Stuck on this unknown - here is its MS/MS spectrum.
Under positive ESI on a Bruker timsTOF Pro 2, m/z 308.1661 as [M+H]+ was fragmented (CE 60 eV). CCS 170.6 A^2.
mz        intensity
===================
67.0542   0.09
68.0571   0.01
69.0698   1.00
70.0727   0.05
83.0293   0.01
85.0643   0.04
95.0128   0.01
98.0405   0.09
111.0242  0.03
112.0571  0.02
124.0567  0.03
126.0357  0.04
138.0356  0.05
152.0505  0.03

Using [M+H]+, the arithmetic 308.1661 - 1.0073 gives 307.1588 Da for M.
Formula: C17H22FNO3, +1.5 ppm, RDBE 7 (one of 21 candidates at 10 ppm).
Reading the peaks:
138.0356 C7H5FNO+, loss of C10H18O2
126.0357 C6H5FNO+, loss of C11H18O2
124.0567 C7H7FN+, loss of C10H16O3
98.0405 C5H5FN+, loss of C12H18O3
85.0643 C5H9O+, loss of C12H14FNO2
69.0698 C5H9+, loss of C12H14FNO3
67.0542 C5H7+, loss of C12H16FNO3
The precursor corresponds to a C17H22FNO3 species with structure O=C(Nc1cc(F)ccc1OCC1CCCO1)C1CCCC1.
A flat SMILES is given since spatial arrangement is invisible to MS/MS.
